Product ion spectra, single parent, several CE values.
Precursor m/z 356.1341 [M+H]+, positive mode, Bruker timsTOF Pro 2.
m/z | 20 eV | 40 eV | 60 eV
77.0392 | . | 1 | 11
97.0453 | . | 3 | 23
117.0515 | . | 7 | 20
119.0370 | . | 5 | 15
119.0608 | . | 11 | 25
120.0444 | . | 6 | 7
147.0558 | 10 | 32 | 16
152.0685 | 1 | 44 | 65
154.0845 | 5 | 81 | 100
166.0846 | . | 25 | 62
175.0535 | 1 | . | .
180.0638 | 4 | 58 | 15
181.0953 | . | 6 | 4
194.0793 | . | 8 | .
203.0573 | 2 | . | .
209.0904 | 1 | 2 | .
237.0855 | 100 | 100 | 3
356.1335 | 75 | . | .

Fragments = 180.0638 C7H9F3NO+; 166.0846 C7H11F3N+; 154.0845 C6H11F3N+; 152.0685 C6H9F3N+; 117.0515 C6H7F2+; 97.0453 C6H6F+
Formula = C15H16F3N5O2
Smiles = O=C(Cn1nnn(-c2ccccc2)c1=O)N1CCCC(C(F)(F)F)C1
